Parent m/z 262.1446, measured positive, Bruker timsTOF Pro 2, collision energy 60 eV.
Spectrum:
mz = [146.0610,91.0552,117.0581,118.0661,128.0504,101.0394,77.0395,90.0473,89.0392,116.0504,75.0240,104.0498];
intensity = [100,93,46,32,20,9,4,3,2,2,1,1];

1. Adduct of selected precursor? [M+H]+
2. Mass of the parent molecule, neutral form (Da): 261.1365
3. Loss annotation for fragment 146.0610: C6H12O2
4. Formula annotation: C15H19NO3
5. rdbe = 7
6. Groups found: alcohol; benzene ring; pyridine
7. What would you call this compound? 1-(propan-2-yloxy)-3-(quinolin-3-yloxy)propan-2-ol
8. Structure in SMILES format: CC(C)OCC(O)COc1cnc2ccccc2c1
